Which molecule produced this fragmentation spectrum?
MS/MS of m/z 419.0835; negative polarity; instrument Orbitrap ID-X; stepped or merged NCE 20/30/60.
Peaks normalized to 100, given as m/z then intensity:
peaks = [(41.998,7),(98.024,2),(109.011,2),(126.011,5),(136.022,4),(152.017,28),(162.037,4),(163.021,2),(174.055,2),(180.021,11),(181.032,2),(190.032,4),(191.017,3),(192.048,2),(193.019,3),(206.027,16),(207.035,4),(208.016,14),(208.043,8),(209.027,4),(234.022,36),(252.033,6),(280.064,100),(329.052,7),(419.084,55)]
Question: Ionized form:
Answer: [M-H]-
Question: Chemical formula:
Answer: C20H21ClN2O4S
Question: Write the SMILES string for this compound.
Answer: CCOC(=O)c1c(NC(=O)C2CC(=O)N(c3ccc(Cl)cc3)C2)sc(C)c1C
